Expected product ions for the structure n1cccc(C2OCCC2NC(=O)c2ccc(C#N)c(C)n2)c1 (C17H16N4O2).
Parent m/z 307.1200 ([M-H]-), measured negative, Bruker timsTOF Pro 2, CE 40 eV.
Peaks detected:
mz	78.0352	108.0454	117.0451	131.0607	133.0407	142.0401	143.0612	154.0527	236.0806
INTENSITY	25	5	100	5	3	4	7	3	3
ion	C5H4N-	C6H6NO-	C7H5N2-	C8H7N2-	C7H5N2O-	C8H4N3-	C9H7N2-	C10H6N2-	C14H10N3O-
